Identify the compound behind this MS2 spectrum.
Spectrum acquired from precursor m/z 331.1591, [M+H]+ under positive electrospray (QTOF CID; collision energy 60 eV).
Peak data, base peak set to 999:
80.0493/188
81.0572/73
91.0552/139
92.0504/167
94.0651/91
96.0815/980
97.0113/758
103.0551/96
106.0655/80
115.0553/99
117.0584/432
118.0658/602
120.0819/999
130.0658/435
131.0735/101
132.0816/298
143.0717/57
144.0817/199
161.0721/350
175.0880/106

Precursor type [M+H]+; M(neutral) = 331.1591 - 1.0073 = 330.1518 Da.
The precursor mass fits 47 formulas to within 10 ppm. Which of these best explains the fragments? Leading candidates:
C17H22N4OS +1.2 ppm, 100%
C14H23FN4O2S -2.3 ppm, 100%
C10H19FN10S +5.9 ppm, 100%
Tie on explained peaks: C17H22N4OS vs C10H19FN10S. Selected C17H22N4OS at +1.2 ppm, RDBE 9.
My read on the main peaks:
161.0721 C9H9N2O+, loss of C8H14N2S
130.0658 C9H8N+, loss of C8H15N3OS
120.0819 C8H10N+, loss of C9H13N3OS
118.0658 C8H8N+, loss of C9H15N3OS
117.0584 C8H7N+, loss of C9H16N3OS
97.0113 C5H5S+, loss of C12H18N4O
96.0815 C6H10N+, loss of C11H13N3OS
Substructures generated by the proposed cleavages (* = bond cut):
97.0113 *Cc1ccsc1
96.0815 *CC1CCN(C)C1*
Annotation: CN1CCC(CNC(=O)NCc2ccsc2)C1c1cccnc1, C17H22N4OS
